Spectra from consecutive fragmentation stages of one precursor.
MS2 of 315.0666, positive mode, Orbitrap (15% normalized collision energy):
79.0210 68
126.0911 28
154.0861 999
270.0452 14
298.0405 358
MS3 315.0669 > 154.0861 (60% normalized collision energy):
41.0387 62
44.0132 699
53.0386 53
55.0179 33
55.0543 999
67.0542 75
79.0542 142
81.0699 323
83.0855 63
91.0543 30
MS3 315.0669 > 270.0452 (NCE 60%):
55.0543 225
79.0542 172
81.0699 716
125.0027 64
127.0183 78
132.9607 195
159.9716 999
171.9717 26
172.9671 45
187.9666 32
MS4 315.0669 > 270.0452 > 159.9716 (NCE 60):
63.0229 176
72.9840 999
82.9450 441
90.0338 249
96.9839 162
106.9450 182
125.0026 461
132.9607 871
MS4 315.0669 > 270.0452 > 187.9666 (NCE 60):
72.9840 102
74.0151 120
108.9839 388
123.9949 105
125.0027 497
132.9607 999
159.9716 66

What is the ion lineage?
C14H17Cl2N2O2+ -(C6H5Cl2N)-> C8H12NO2+
C14H17Cl2N2O2+ -(CH3NO)-> C13H14Cl2NO+ -(C7H10O)-> C6H4Cl2N+
C14H17Cl2N2O2+ -(CH3NO)-> C13H14Cl2NO+ -(C6H10)-> C7H4Cl2NO+
Question: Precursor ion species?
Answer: [M+H]+
Question: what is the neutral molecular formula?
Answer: C14H16Cl2N2O2
Question: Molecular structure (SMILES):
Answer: NC(=O)C1CCCCC1C(=O)Nc1ccc(Cl)c(Cl)c1
Question: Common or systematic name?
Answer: Lu AF21934
